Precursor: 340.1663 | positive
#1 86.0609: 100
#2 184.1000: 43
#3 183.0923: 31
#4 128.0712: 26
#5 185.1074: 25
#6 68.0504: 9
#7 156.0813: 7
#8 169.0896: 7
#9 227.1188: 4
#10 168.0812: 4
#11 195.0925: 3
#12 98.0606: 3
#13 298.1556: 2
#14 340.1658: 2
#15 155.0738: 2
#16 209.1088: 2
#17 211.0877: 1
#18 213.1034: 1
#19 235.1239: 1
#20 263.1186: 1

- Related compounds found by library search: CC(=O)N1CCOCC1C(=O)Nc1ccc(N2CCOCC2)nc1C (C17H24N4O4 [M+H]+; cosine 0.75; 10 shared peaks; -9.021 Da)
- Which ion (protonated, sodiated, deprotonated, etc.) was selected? [M+H]+
- Possible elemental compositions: C19H21N3O3 (+2.2 ppm), C17H26NO4P (-2.7 ppm), C19H21F4N (-5.9 ppm), C13H26ClN3O5 (+8.6 ppm); 44 CHNOPSFCl formulas within 10 ppm
- Neutral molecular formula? C19H21N3O3
- Degrees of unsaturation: 11
- Putative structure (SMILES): CC(=O)N1CC(O)CC1C(=O)NCc1ccnc(-c2ccccc2)c1
- Compound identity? (2R,4S)-1-acetyl-4-hydroxy-N-[(2-phenylpyridin-4-yl)methyl]pyrrolidine-2-carboxamide
- Instrument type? Bruker timsTOF Pro 2
- Which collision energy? 40 eV
- CCS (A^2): 181.7
